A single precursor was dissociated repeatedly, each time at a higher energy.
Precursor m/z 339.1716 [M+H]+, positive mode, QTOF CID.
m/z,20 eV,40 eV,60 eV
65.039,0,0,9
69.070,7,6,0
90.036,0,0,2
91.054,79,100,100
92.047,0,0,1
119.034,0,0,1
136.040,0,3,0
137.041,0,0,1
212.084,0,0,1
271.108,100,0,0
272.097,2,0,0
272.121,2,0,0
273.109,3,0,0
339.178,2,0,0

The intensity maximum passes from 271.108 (C15H15N2O3+) at low energy to 91.054 (C7H7+) at high energy.
1. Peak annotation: 271.108 C15H15N2O3+; 91.054 C7H7+
2. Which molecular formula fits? C20H22N2O3
3. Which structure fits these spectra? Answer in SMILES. Cc1nc(C(=O)N(Cc2ccccc2)C(C)C2CC2)ccc1C(=O)O
4. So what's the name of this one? 6-[benzyl(1-cyclopropylethyl)carbamoyl]-2-methylpyridine-3-carboxylic acid
